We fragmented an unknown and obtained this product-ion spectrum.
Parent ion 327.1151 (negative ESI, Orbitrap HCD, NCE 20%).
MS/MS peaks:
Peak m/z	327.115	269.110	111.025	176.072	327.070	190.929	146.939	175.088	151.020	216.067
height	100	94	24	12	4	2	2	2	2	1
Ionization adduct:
[M-H]-
Give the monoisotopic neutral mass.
328.1223
Precursor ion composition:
C18H16FN2O3-
Formula:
C18H17FN2O3
Equivalents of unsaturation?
11
Assigned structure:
CN1C(=O)CCc2cc(NC(=O)COc3ccc(F)cc3)ccc21
